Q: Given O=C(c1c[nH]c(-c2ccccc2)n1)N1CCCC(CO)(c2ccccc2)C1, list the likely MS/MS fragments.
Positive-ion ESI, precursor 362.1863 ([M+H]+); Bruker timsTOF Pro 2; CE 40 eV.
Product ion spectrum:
171.0557/100 [C10H7N2O+]  174.1281/22 [C12H16N+]  91.0547/6 [C7H7+]  116.0498/5  192.1389/5 [C12H18NO+]  189.0664/4 [C10H9N2O2+]  143.0612/3 [C9H7N2+]
